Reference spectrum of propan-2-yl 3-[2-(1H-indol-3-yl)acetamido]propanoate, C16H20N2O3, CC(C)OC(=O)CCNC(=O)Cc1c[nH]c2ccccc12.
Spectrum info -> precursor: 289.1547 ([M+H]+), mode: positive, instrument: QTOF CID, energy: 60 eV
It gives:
77.0391:96[C6H5+] 103.0552:153 128.0496:44[C9H6N+] 130.0661:999[C9H8N+]
